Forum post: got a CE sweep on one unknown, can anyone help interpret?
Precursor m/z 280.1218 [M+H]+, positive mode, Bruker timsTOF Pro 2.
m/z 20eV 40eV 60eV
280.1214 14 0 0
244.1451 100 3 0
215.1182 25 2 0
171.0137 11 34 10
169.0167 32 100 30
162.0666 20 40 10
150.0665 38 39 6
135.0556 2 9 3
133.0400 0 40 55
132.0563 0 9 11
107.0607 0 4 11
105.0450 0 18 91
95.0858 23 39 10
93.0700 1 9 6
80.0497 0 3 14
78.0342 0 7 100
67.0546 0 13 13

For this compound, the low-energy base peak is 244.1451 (C14H18N3O+) and the high-energy base peak is 78.0342 (C5H4N+).
Main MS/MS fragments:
244.1451 C14H18N3O+; 215.1182 C13H15N2O+; 169.0167 C7H6ClN2O+; 162.0666 C8H8N3O+; 150.0665 C7H8N3O+; 133.0400 C7H5N2O+; 132.0563 C7H6N3+; 107.0607 C6H7N2+
Provide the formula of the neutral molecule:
C14H18ClN3O
Write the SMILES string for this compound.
C1CCCC2CN(C(=O)Nc3cncc(Cl)c3C)C12
